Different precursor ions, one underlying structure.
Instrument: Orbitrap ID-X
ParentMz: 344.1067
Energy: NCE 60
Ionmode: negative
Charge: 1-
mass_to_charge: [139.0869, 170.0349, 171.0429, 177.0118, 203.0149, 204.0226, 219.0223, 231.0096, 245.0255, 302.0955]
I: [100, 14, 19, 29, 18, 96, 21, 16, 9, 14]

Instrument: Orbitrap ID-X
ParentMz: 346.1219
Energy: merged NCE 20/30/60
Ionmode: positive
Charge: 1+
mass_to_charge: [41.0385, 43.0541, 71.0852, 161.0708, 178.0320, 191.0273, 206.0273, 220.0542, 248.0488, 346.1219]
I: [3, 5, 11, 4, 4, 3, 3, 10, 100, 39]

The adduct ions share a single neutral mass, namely 345.1140 from 344.1067 as [M-H]-, 345.1146 from 346.1219 as [M+H]+.
1. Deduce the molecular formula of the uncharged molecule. C17H19N3O3S
2. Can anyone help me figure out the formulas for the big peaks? from the [M-H]- precursor, 302.0955 C15H16N3O2S-; 219.0223 C10H7N2O2S-; 204.0226 C9H6N3OS-
3. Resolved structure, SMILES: CCC(CC)C(=O)Nc1nc(-c2ccc3c(c2)NC(=O)CO3)cs1
